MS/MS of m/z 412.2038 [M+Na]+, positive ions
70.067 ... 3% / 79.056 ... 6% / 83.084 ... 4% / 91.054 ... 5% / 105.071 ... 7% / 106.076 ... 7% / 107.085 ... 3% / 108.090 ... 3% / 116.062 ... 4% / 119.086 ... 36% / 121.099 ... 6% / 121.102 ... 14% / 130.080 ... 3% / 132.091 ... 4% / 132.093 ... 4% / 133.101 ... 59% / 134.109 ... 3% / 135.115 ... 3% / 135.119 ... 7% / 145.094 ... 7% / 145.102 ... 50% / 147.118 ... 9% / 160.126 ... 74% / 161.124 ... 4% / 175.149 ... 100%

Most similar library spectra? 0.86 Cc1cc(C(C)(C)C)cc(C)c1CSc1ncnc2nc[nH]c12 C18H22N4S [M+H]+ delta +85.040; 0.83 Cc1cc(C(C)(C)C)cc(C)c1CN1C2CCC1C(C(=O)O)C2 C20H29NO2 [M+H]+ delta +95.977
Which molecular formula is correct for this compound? C21H31N3O2S
Notable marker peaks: 91.054 = benzyl/tropylium
Propose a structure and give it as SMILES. Cc1cc(C(C)(C)C)cc(C)c1CS(=O)(=O)c1nnc(C(C)C)n1C1CC1
Instrument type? Bruker timsTOF Pro 2
Energy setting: 60 eV
CCS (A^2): 198.6
